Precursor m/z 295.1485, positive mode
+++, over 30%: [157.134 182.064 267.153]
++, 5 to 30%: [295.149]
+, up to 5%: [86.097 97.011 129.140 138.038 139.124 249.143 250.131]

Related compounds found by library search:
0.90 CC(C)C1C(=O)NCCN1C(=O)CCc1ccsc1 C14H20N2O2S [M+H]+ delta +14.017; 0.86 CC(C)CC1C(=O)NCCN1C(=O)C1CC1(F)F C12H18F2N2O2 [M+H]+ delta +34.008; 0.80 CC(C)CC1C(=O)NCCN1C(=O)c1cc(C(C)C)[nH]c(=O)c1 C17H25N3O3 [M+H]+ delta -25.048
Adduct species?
[M+H]+
What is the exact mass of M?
294.1402
Which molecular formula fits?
C15H22N2O2S
Annotate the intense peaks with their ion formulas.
267.153 C14H23N2OS+, 182.064 C9H12NOS+, 157.134 C8H17N2O+, 129.140 C7H17N2+
Library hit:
3-(2-methylpropyl)-4-[3-(thiophen-3-yl)propanoyl]piperazin-2-one
Elucidated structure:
CC(C)CC1C(=O)NCCN1C(=O)CCc1ccsc1
Instrument:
Bruker timsTOF Pro 2
CE:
20 eV
Collision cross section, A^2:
170.7
